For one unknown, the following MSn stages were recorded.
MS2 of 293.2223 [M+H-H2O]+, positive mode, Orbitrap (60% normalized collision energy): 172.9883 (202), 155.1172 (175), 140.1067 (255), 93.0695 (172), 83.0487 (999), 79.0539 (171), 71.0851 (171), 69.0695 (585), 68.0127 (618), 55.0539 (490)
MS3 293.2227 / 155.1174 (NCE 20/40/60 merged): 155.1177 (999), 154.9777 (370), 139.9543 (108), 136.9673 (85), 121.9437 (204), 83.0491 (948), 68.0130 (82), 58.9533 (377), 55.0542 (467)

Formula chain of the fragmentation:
C17H29N2O2+, minus C9H14O gives C8H15N2O+
formula: C17H30N2O3
smiles: CCCCCC(O)CCC(=O)NNC1=CC(=O)CC(C)(C)C1
